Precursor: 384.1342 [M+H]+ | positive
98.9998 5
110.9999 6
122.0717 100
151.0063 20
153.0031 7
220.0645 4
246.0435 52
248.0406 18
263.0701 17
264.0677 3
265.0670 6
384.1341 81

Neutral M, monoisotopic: 383.1261
Formulas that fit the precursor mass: C18H18ClN7O (+2.1 ppm), C10H22ClF4N7S (-3.3 ppm), C13H23F5NO4P (-4.1 ppm), C16H22N3O6P (+6.0 ppm), C12H23ClFN7O2S (-9.7 ppm); 119 CHNOPSFCl formulas within 10 ppm
Composition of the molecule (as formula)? C18H18ClN7O
Precursor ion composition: C18H19ClN7O+
Candidate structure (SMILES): O=C(NC1CCCn2ncnc21)c1nc(C2CC2)n(-c2ccccc2Cl)n1
Which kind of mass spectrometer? Bruker timsTOF Pro 2
CE: stepped 20/40/60 eV
Collision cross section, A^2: 196.6
